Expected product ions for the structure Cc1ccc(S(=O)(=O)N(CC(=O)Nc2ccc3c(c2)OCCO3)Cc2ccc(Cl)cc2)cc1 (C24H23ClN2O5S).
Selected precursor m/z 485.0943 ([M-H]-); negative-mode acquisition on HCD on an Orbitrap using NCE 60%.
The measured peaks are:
63.9619 (48.1%) O2S-; 91.0547 (24.0%) C7H7-; 107.0497 (6.4%) C7H7O-; 155.0165 (100.0%) C7H7O2S-
